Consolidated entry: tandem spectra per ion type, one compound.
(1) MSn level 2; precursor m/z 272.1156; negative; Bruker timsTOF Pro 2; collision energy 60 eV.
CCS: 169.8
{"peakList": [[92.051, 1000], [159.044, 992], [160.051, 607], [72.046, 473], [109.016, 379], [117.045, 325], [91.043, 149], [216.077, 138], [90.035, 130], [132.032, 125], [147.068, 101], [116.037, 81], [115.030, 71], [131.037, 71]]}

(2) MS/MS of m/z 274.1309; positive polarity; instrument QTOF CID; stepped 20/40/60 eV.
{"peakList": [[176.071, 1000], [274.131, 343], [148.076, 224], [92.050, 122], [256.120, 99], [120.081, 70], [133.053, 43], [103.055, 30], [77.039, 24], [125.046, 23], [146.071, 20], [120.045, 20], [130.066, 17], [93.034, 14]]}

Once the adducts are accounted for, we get 273.1229 from 272.1156 as [M-H]-, 273.1236 from 274.1309 as [M+H]+.
{"formula": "C13H15N5O2", "fragments": "from the [M+H]+ precursor, 256.120 C13H14N5O+, 176.071 C10H10NO2+, 148.076 C9H10NO+, 120.081 C8H10N+, 92.050 C6H6N+", "name": "N-(1-methyl-1H-1,2,4-triazol-5-yl)-3-propanamidobenzamide", "smiles": "n1cnn(C)c1NC(=O)c1cccc(NC(=O)CC)c1"}
